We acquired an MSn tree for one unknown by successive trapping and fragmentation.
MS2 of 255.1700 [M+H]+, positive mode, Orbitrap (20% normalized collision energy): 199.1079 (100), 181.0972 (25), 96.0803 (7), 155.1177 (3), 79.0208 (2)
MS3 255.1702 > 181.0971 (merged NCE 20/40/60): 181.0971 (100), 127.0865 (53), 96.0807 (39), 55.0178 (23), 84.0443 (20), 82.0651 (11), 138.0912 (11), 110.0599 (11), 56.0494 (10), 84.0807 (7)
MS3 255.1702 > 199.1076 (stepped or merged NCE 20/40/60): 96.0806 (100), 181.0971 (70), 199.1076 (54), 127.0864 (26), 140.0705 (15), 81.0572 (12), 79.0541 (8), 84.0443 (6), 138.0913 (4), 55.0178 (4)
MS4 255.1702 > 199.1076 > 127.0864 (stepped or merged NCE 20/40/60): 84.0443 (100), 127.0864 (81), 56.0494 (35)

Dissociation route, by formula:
C13H23N2O3+ -(C4H10O)-> C9H13N2O2+
C13H23N2O3+ -(C4H8)-> C9H15N2O3+ -(C3H4O2)-> C6H11N2O+
FORMULA	C13H22N2O3
SMILES	CC(C)(C)OC(=O)N1CCCC2(CCC(=O)N2)C1
